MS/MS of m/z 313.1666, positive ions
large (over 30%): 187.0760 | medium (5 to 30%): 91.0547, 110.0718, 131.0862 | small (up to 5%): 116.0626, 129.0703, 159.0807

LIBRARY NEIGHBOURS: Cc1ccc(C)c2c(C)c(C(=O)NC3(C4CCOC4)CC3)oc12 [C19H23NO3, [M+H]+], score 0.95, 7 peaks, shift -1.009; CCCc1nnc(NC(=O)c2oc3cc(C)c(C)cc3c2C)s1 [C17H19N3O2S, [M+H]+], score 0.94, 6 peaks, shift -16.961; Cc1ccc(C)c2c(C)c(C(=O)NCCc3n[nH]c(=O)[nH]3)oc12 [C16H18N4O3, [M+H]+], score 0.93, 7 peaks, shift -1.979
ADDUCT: [M+H]+
FORMULA: C17H20N4O2
FRAGMENTS: 187.0760 C12H11O2+; 131.0862 C10H11+; 116.0626 C9H8+; 110.0718 C5H8N3+
SMILES: CCn1cnnc1CNC(=O)c1oc2c(C)ccc(C)c2c1C
INSTRUMENT: Bruker timsTOF Pro 2
COLLISION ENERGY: 40 eV
CCS: 181.3
